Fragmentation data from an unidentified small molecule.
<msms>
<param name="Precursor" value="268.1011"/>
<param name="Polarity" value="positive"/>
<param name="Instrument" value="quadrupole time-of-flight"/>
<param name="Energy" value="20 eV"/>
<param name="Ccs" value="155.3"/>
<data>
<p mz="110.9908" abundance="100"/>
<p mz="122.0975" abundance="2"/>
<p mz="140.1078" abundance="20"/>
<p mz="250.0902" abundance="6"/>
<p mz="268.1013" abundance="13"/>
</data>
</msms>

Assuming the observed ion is [M+H]+, M is 268.1011 - 1.0073 = 267.0938 Da.
The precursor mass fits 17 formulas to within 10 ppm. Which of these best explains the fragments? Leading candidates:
C10H18FNO4S -0.9 ppm, 22%
C13H17NO3S +3.4 ppm, 100%
C7H18N5O2PS +7.3 ppm, 100%
C10H15F2NO5 +7.5 ppm, 22%
Result: C13H17NO3S (+3.4 ppm, RDBE 6). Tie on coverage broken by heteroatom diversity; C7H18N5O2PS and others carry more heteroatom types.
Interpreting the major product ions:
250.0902 C13H16NO2S+, loss of water (H2O)
140.1078 C8H14NO+, loss of C5H4O2S
110.9908 C5H3OS+, loss of C8H15NO2
Explained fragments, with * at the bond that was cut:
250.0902 *C(=O)CCC1CCCCN1C(=O)c1cccs1
110.9908 *C(=O)c1cccs1
Note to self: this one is O=C(O)CCC1CCCCN1C(=O)c1cccs1, C13H17NO3S.
Any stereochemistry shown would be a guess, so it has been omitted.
